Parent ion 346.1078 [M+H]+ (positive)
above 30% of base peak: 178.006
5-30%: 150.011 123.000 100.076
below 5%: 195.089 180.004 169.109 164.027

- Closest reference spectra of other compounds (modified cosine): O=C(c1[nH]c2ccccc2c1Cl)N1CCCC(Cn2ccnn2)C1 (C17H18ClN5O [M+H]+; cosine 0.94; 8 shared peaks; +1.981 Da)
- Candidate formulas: C16H16ClN5O2 (+3.7 ppm), C19H20FNS2 (-4.6 ppm), C16H21F2NOS2 (-7.9 ppm); 77 CHNOPSFCl formulas within 10 ppm
- What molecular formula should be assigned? C16H16ClN5O2
- What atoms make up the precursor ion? C16H17ClN5O2+
- Which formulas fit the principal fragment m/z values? 178.006 C9H5ClNO+, 169.109 C7H13N4O+, 150.011 C8H5ClN+, 100.076 C5H10NO+
- Which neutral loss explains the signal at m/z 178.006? C7H12N4O
- Class-specific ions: 100.076 = methylene-morpholinium
- RDBE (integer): 11
- Resolved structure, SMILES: O=C(c1cc2cc(Cl)ccc2[nH]1)N1CCOC(Cn2ccnn2)C1
- Which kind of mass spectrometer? Bruker timsTOF Pro 2
- Collision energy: 40 eV
- CCS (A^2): 184.2
